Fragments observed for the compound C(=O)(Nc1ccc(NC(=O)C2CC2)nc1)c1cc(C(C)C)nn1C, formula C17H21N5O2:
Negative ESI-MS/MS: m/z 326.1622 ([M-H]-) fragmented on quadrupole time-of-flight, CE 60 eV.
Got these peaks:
m/z 106.040 [24] = C5H4N3- | 109.041 [19] = C5H5N2O- | 119.025 [2] = C6H3N2O- | 134.036 [100] = C6H4N3O- | 160.014 [3] = C7H2N3O2- | 202.062 [27] = C10H8N3O2-.
CCS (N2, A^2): 203.2
